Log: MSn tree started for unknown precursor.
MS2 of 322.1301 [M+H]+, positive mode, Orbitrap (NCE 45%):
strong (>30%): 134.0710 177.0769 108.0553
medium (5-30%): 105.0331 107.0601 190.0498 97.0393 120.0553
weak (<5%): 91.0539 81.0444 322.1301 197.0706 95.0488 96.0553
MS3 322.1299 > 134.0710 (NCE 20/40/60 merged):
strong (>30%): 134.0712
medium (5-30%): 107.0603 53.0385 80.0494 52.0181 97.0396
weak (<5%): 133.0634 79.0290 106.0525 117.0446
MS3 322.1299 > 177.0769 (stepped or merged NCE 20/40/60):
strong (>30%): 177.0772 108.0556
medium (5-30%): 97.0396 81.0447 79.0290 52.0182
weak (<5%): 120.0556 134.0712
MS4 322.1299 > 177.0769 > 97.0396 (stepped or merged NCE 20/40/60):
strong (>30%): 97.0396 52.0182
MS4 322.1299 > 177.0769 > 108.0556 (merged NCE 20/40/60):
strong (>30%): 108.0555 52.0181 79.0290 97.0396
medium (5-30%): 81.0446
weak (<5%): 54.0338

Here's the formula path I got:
C17H16N5O2+ -(C10H8N2O2)-> C7H8N3+
C17H16N5O2+ -(C9H7NO)-> C8H9N4O+ -(C4H4N2)-> C4H5N2O+
C17H16N5O2+ -(C9H7NO)-> C8H9N4O+ -(C3H3NO)-> C5H6N3+
FORMULA	C17H15N5O2
SMILES	O=C(NC1CN(c2cnccn2)C1)c1cc(-c2ccccc2)on1
NAME	5-phenyl-N-[1-(pyrazin-2-yl)azetidin-3-yl]-1,2-oxazole-3-carboxamide
